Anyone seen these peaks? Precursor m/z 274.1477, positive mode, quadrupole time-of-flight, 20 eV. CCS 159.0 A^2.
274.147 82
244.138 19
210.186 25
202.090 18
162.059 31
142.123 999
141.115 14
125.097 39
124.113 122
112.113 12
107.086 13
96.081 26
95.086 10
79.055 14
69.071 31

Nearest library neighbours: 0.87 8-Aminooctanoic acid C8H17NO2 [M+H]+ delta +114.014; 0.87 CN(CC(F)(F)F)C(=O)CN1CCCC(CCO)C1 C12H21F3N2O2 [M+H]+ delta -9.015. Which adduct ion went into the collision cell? [M+H]+. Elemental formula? C13H23NO3S. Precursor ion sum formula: C13H24NO3S+. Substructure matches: sulfonamide; pyrrolidine. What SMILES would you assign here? O=S(=O)(CC1CCC1)N1CCCC1C1CCCO1.
